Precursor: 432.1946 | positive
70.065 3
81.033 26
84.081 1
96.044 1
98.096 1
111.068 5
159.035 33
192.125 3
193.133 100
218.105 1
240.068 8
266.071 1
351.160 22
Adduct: [M+H]+
Candidate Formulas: C22H29N3O4S (-1.3 ppm), C13H28F3N9S2 (+2.8 ppm), C15H29N9O2S2 (-2.9 ppm); 68 CHNOPSFCl formulas within 5 ppm
Formula: C22H29N3O4S
Precursor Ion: C22H30N3O4S+
Class: Ethers
Smiles: O=C(C[S+]([O-])Cc1ccco1)NCC=CCOc1cc(CN2CCCCC2)ccn1
Name: lafutidine
Instrument: Orbitrap ID-X
Collision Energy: NCE 30%
